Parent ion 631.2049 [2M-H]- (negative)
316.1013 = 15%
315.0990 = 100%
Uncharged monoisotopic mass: 316.1059
Candidate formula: C16H16N2O5
Which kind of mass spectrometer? Bruker timsTOF Pro 2
CE: 20 eV
CCS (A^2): 235.6
